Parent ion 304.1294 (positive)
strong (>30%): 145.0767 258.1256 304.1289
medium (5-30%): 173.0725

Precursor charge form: [M+H]+. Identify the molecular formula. C15H17N3O4. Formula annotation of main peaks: 258.1256 C14H16N3O2+; 173.0725 C10H9N2O+; 145.0767 C9H9N2+. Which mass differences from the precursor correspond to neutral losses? CH2O2 (formic acid (or H2O + CO)) to 258.1256. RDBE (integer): 9. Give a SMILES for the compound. Cn1nc(CC(=O)NC2CCOC2C(=O)O)c2ccccc21. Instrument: Bruker timsTOF Pro 2. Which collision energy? 20 eV. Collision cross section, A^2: 165.9.
